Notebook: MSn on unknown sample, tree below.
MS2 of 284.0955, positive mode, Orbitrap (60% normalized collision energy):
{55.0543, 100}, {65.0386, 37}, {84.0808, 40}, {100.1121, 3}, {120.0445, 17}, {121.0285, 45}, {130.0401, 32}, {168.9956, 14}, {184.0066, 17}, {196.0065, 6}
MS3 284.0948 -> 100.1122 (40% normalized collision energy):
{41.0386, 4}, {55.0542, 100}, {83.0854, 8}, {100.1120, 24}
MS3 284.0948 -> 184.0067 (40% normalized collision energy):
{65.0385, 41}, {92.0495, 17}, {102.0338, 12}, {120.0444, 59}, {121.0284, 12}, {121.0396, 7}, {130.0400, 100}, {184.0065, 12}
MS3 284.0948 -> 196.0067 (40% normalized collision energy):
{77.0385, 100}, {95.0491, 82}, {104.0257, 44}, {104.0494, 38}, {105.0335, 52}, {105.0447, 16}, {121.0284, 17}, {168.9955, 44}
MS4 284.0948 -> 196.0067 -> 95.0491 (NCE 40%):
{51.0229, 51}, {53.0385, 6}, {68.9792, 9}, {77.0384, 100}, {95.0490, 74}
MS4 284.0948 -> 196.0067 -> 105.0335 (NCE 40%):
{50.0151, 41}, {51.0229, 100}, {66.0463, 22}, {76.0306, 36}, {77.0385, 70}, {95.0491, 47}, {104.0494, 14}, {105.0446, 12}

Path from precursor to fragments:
C13H18NO4S+ -(C7H4O4S)-> C6H14N+
C13H18NO4S+ -(C6H12O)-> C7H6NO3S+
C13H18NO4S+ -(C5H12O)-> C8H6NO3S+ -(CHNO2S)-> C7H5O+
Determine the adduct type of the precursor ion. [M+H]+
Neutral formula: C13H17NO4S
What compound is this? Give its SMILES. CC1CCCCN1S(=O)(=O)c1ccccc1C(=O)O
